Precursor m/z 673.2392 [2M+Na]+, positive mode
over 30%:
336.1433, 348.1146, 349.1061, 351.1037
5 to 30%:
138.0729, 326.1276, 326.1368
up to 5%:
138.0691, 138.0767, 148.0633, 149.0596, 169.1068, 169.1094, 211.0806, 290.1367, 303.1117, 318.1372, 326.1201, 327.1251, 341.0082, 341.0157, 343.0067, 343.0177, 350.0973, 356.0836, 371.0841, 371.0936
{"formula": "C15H17F2N3O3", "fragments": "138.0729 C5H10F2NO+", "smiles": "COc1cc(CNC(=O)N2CC(F)(F)CC2CO)ccc1C#N", "instrument": "Bruker timsTOF Pro 2", "collision_energy": "40 eV", "ccs": "234.6"}
